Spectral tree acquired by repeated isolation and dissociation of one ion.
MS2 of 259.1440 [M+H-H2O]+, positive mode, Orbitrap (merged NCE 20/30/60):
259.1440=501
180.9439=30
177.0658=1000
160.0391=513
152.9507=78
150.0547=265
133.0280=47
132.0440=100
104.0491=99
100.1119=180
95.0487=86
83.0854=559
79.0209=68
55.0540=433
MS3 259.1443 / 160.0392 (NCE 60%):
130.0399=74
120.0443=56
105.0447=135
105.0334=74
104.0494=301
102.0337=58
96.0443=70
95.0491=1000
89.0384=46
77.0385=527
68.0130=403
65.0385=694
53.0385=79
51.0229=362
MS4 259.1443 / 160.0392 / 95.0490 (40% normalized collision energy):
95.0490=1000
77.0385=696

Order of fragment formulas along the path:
C15H19N2O2+, minus C6H13N gives C9H6NO2+
Neutral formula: C15H20N2O3
Structure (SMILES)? CC(C)(O)C(C)(C)NC(=O)Cc1noc2ccccc12
